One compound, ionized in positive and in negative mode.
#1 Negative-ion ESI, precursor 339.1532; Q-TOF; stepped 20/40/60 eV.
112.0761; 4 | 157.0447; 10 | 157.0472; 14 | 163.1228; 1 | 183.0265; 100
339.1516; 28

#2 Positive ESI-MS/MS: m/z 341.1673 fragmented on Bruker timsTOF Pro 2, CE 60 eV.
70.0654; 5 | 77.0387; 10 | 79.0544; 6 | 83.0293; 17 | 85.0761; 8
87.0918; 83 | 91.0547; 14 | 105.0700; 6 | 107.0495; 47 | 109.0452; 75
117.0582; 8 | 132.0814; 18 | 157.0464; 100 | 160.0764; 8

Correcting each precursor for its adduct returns 340.1605 from 339.1532 as [M-H]-, 340.1600 from 341.1673 as [M+H]+.
{"formula": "C17H22F2N2O3", "fragments": "from the [M-H]- precursor, 183.0265 C9H5F2O2-, 157.0472 C8H7F2O-, 112.0761 C6H10NO-", "smiles": "CC(C)C(=O)N1CCN(C(=O)Cc2cccc(OC(F)F)c2)CC1"}
